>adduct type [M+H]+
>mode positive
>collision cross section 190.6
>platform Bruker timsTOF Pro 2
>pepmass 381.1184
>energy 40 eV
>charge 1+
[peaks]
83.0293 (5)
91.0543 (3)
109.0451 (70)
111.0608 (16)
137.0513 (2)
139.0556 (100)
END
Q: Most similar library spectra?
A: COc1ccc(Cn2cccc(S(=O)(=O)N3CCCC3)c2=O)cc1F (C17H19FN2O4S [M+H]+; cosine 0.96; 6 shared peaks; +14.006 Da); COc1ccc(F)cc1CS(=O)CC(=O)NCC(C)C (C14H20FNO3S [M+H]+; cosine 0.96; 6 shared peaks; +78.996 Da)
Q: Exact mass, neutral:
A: 380.1103
Q: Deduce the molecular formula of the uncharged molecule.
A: C19H19ClF2N2O2
Q: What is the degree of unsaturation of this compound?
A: 10
Q: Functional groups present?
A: amide, methoxy, tertiary amine, benzene ring, piperazine, aryl fluoride, aryl chloride
Q: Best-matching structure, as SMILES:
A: COc1ccc(F)cc1CN1CCN(C(=O)c2ccc(Cl)cc2F)CC1
